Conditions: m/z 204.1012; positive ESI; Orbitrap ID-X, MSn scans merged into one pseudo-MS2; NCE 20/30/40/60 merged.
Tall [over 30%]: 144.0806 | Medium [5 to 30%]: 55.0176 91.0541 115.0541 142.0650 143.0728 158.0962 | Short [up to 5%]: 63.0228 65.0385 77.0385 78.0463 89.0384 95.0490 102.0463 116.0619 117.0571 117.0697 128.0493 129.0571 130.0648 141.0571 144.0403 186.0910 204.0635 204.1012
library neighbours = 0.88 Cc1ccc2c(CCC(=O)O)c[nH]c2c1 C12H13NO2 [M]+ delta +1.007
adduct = [M+H]+
neutral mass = 203.0946
formula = C12H13NO2
fragments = 144.0806 C10H10N+; 143.0728 C10H9N+; 115.0541 C9H7+
diagnostic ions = 130.0648 = indolylmethyl (quinolinium)
smiles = Cc1cccc2c(CCC(=O)O)c[nH]c12
name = 3-(7-methyl-1h-indol-3-yl)propanoic acid
